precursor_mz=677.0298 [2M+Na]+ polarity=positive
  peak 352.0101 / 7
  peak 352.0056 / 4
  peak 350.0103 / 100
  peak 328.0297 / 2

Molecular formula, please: C11H12F3NO3S2. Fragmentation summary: 350.0103 C11H12F3NNaO3S2+. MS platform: Bruker timsTOF Pro 2. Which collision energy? 20 eV. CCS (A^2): 237.2.
